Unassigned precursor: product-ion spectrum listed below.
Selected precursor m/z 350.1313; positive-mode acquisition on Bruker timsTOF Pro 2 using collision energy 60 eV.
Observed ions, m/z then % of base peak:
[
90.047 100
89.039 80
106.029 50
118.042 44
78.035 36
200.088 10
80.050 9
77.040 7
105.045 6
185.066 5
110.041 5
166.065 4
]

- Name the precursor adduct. [M+H]+
- Identify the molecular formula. C20H16FN3O2
- SMILES: O=C(Nc1ccc(F)cc1)c1ccc(CNC(=O)c2ccncc2)cc1
